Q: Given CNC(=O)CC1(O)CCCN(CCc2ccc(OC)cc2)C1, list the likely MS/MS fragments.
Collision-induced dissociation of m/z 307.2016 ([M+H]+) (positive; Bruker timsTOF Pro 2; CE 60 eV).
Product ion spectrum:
S, above 30% of base peak:
77.039 79.054 103.055 105.070 135.081
M, 5-30%:
91.054 119.050 120.057
W, below 5%:
96.081 102.047
